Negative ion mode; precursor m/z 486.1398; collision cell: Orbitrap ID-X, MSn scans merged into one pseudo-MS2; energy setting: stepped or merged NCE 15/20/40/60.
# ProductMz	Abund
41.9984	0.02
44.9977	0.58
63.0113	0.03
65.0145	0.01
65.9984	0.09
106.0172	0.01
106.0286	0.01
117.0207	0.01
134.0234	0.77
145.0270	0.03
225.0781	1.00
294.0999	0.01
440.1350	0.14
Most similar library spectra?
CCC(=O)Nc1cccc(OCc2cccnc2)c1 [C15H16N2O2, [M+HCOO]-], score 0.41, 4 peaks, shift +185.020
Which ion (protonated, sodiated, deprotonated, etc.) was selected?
[M+HCOO]-
Formulas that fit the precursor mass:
C22H18F3N5O2 (+0.8 ppm), C24H24FNO4S (+1.3 ppm), C13H25Cl2F4N7O (-4.0 ppm); 114 CHNOPSFCl formulas within 5 ppm
Which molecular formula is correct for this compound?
C22H18F3N5O2
Assigned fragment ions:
440.1350 C22H17F3N5O2-; 225.0781 C12H9N4O-; 145.0270 C7H4F3-; 134.0234 C5H2N4O-
Losses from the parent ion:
CH2O2 (formic acid from the adduct) to 440.1350
Double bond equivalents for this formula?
15
Connectivity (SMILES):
O=C(NCCn1ncc2c(=O)n(Cc3ccccc3)cnc21)c1ccccc1C(F)(F)F
